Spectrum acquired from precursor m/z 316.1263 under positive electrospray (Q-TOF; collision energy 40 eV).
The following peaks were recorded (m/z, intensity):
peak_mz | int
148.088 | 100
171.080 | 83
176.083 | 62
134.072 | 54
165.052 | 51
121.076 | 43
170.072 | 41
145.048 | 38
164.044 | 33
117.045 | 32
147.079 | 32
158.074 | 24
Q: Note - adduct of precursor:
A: [M+H]+
Q: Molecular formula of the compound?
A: C17H15F2N3O
Q: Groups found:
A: alcohol, aniline nitrogen, nitrile, benzene ring, pyridine, pyrrolidine, aryl fluoride
Q: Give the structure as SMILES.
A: Cc1ccnc(N2CC(O)CC2c2ccc(F)c(F)c2)c1C#N
Q: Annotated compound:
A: 2-[2-(3,4-difluorophenyl)-4-hydroxypyrrolidin-1-yl]-4-methylpyridine-3-carbonitrile
